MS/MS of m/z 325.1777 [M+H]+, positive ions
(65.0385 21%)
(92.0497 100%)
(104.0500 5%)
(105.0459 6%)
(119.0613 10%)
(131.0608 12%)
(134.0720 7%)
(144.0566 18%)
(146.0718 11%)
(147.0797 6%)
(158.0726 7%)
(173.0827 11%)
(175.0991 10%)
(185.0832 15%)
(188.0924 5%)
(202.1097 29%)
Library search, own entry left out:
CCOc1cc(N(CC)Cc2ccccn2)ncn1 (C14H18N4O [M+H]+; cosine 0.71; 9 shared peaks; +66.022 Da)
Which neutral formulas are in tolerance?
C17H20N6O (+1.7 ppm), C9H24N8O3S (+3.8 ppm), C16H25ClN4O (-3.9 ppm), C10H25N6O4P (+9.0 ppm); 34 CHNOPSFCl formulas within 10 ppm
Anyone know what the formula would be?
C17H20N6O
Label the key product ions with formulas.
202.1097 C10H12N5+, 144.0566 C8H6N3+, 92.0497 C6H6N+
Predicted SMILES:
Cc1cc(C)n(-c2cncc(N(CCO)Cc3cccnc3)n2)n1
Instrument:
Bruker timsTOF Pro 2
Which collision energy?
60 eV
Collision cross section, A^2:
173.6
